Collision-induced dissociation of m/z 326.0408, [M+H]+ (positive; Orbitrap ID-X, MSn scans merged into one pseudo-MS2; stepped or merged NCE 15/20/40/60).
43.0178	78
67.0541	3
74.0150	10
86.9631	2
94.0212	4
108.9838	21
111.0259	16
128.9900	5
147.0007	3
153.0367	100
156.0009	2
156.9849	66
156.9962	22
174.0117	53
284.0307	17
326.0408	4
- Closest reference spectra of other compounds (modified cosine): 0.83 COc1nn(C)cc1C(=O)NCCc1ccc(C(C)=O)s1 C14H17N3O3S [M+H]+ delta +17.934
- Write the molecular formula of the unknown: C15H13ClFNO2S
- What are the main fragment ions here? 284.0307 C13H12ClFNOS+, 174.0117 C7H6ClFNO+, 156.9849 C7H3ClFO+, 153.0367 C8H9OS+, 111.0259 C6H7S+, 108.9838 C6H2Cl+, 74.0150 C6H2+, 43.0178 C2H3O+
- Structure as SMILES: CC(=O)c1ccc(CCNC(=O)c2c(F)cccc2Cl)s1
- What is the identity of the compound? N-(2-(5-acetylthiophen-2-yl)ethyl)-2-chloro-6-fluorobenzamide
